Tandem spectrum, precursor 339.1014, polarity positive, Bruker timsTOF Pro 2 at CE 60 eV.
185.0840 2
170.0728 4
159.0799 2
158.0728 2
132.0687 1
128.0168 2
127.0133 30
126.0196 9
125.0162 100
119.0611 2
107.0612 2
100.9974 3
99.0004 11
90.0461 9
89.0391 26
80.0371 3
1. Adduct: [M+H]+
2. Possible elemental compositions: C18H15ClN4O (+2.0 ppm), C16H20ClN2O2P (-2.9 ppm), C21H11FN4 (-7.8 ppm), C11H11F5N6O (+7.9 ppm), C7H21Cl2FN8S (-8.8 ppm); 93 CHNOPSFCl formulas within 10 ppm
3. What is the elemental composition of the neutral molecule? C18H15ClN4O
4. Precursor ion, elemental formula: C18H16ClN4O+
5. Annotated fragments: 125.0162 C7H6Cl+, 89.0391 C7H5+
6. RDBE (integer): 13
7. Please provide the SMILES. N(Cc1ccc(Cl)cc1)c1ccccc1NC(=O)c1ccnnc1
